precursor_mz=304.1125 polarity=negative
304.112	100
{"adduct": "[M-H]-", "formula": "C15H19N3O2S", "precursor_ion": "C15H18N3O2S-", "instrument": "Orbitrap ID-X", "collision_energy": "NCE 20"}
